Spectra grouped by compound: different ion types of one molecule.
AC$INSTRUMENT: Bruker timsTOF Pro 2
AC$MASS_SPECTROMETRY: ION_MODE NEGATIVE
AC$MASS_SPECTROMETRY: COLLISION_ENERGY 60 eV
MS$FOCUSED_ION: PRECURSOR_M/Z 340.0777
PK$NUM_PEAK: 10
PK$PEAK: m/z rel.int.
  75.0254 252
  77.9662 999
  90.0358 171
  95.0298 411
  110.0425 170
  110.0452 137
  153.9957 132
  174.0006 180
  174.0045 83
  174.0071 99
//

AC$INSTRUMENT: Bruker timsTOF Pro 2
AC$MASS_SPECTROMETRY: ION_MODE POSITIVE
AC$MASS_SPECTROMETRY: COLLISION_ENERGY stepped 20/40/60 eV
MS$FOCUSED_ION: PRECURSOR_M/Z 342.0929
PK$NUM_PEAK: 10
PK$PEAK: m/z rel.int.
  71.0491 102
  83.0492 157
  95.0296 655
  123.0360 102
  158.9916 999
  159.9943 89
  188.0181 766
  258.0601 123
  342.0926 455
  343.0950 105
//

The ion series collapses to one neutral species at 341.0850 from 340.0777 as [M-H]-, 341.0856 from 342.0929 as [M+H]+.
{"formula": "C14H16FN3O4S", "fragments": "from the [M-H]- precursor, 174.0045 C6H5FNO2S-; 153.9957 C6H4NO2S-; 95.0298 C6H4F-; 77.9662 NO2S-", "smiles": "Cc1noc(C2OCCC2CNS(=O)(=O)c2ccccc2F)n1"}
